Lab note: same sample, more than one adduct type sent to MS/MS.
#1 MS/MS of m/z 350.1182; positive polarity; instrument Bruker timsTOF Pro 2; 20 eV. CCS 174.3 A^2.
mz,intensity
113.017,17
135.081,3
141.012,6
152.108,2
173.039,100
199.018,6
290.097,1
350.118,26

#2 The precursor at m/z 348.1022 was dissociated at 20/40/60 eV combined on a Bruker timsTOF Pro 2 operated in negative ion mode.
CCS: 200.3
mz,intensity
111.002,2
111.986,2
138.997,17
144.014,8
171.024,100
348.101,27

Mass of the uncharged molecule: 349.1109 from 350.1182 as [M+H]+; 349.1095 from 348.1022 as [M-H]-.
1. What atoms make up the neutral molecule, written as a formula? C16H19N3O4S
2. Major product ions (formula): from the [M+H]+ precursor, 141.012 C5H5N2OS+; 113.017 C4H5N2S+
3. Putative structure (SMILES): c1cc(CCNC(=O)Nc2nc(CC(=O)OC)cs2)ccc1OC
4. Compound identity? methyl 2-[2-({[2-(4-methoxyphenyl)ethyl]carbamoyl}amino)-1,3-thiazol-4-yl]acetate
